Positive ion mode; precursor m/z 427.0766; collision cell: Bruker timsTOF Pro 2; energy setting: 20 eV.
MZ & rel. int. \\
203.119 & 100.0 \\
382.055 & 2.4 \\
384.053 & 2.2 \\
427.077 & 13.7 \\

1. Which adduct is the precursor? [M+H]+
2. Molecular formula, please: C20H19BrN4O2
3. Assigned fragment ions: 203.119 C12H15N2O+
4. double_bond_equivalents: 13
5. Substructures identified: amide; tertiary amine; benzene ring; pyrrolidine; aryl bromide
6. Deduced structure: NC(=O)C1(c2ccccc2)CCN(Cc2nc(-c3cccc(Br)c3)no2)C1
